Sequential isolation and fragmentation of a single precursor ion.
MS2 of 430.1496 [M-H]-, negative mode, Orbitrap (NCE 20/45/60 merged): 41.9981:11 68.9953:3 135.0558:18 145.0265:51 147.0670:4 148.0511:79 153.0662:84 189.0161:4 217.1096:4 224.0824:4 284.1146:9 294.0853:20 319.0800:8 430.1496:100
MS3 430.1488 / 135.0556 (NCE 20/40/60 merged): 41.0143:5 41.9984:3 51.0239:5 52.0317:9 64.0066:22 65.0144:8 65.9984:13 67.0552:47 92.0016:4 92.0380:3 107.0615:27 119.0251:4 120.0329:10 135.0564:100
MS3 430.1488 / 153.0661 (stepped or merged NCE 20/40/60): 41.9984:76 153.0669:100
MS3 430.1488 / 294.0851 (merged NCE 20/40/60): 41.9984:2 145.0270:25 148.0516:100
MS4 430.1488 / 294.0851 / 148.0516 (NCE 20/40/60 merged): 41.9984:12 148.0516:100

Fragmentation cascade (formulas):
C21H19F3N5O2-, minus C14H12F3N3O gives C7H7N2O-
Formula	C21H20F3N5O2
Smiles	n1(-c2nc(=O)cc(C(C)C)[nH]2)nc(C2CC2)cc1NC(=O)c1ccccc1C(F)(F)F
